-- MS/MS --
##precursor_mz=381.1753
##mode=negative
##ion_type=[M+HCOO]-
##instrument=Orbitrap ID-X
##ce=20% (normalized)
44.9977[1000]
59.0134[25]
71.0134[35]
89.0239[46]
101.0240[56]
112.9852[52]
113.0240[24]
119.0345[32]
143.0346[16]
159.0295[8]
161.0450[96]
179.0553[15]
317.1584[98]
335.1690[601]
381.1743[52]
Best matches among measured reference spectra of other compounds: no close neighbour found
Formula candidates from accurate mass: C12H20N10O2 (+0.1 ppm), C14H23F3N4O2 (-0.6 ppm), C9H24ClF3N8 (+1.9 ppm), C15H28O8 (-3.9 ppm); 17 CHNOPSFCl formulas within 5 ppm
Which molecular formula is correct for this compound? C15H28O8
Proposed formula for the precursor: C16H29O10-
Which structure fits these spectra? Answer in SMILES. C=CC(CO)C(CCO)CCOC1OC(CO)C(O)C(O)C1O
